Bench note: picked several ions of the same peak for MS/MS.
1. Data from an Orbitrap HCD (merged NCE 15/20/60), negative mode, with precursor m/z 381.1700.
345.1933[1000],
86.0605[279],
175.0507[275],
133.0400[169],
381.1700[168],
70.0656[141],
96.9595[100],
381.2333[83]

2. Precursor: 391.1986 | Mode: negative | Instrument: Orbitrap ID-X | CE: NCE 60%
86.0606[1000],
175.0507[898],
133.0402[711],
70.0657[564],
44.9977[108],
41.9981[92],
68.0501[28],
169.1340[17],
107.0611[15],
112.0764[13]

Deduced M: 346.2006 from 381.1700 as [M+Cl]-, 346.2004 from 391.1986 as [M+HCOO]-.
- Based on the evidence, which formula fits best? C18H26N4O3
- Annotated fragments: from the [M+Cl]- precursor, 345.1933 C18H25N4O3-, 175.0507 C9H7N2O2-, 86.0605 C4H8NO-, 70.0656 C4H8N-
- 2D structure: CC(=O)Nc1cccc(NC(=O)N2CCCN(C(=O)C(C)C)CC2)c1
